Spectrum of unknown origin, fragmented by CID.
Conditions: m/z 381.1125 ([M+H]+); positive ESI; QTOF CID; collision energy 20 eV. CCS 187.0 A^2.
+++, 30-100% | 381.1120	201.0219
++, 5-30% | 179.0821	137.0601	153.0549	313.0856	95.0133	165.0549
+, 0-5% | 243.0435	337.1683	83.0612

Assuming [M+H]+, subtracting the adduct gives 381.1125 - 1.0073 = 380.1052 Da for the neutral.
Taking C17H20N2O6S from the 160 candidates at 10 ppm (+2.7 ppm error, RDBE 9).
Fragment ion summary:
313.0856 C13H17N2O5S+, loss of C4H4O
201.0219 C8H9O4S+, loss of C9H12N2O2
179.0821 C9H11N2O2+, loss of C8H10O4S
137.0601 C8H9O2+, loss of C9H12N2O4S
95.0133 C5H3O2+, loss of C12H18N2O4S
Fragment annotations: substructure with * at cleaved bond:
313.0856 *C(=O)N1CCN(S(=O)(=O)c2ccc(OC)c(OC)c2)CC1
201.0219 *S(=O)(=O)c1ccc(OC)c(OC)c1
179.0821 *N1CCN(C(=O)c2ccco2)CC1
137.0601 *c1ccc(OC)c(OC)c1
What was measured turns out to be COc1ccc(S(=O)(=O)N2CCN(C(=O)c3ccco3)CC2)cc1OC, i.e. C17H20N2O6S.
